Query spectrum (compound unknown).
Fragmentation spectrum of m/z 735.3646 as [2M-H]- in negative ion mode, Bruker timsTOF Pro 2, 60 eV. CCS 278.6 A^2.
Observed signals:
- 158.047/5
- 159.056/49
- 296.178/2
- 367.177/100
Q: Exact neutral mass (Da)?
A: 368.1848
Q: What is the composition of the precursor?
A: C40H47N8O6-
Q: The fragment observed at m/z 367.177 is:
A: C20H23N4O3-
Q: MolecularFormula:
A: C20H24N4O3
Q: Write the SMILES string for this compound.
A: O=C(Nc1nc(-c2ccccc2)co1)C1CCN(C(=O)N2CCCC2)CC1
